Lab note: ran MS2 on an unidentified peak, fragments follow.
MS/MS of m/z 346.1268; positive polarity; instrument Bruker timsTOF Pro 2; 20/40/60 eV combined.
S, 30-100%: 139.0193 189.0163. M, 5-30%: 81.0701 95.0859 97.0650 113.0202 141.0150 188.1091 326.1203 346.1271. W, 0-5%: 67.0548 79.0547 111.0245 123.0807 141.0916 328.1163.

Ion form [M+H]+; neutral M computed as 346.1268 - 1.0073 = 345.1195.
Taking C16H18F3NO4 from the 69 candidates at 10 ppm (+2.1 ppm error, RDBE 7).
With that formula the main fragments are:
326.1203 C16H18F2NO4+, loss of hydrogen fluoride (FH)
189.0163 C8H4F3O2+, loss of C8H15NO2
141.0150 C7H3F2O+, loss of C9H16FNO3
139.0193 C7H4FO2+, loss of C9H15F2NO2
113.0202 C6H3F2+, loss of C10H16FNO4
95.0859 C7H11+, loss of C9H8F3NO4
81.0701 C6H9+, loss of C10H10F3NO4
Verdict: Fc1ccc(C(=O)N2CCCC(CCC(=O)O)C2)c(OC(F)F)c1 (formula C16H18F3NO4).
